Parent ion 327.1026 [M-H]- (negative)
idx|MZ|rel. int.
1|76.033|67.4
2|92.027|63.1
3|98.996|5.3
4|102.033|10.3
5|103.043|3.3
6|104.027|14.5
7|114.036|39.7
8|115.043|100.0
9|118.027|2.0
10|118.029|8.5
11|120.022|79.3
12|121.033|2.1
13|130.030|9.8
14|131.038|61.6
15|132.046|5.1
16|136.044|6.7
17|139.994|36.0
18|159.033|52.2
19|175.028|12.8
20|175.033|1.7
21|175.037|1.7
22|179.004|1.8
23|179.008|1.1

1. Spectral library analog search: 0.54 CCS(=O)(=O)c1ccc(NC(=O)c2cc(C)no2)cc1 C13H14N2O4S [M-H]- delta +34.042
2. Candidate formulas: C14H20N2O5S (+1.8 ppm), C13H22ClFO6 (+3.0 ppm), C12H22FO7P (+3.5 ppm); 68 CHNOPSFCl formulas within 10 ppm
3. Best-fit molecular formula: C14H20N2O5S
4. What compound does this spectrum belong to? methyl 2-{[4-(diethylsulfamoyl)phenyl]formamido}acetate
5. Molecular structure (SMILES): CCN(CC)S(=O)(=O)c1ccc(C(=O)NCC(=O)OC)cc1
6. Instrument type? Bruker timsTOF Pro 2
7. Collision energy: 60 eV
8. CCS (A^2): 182.6
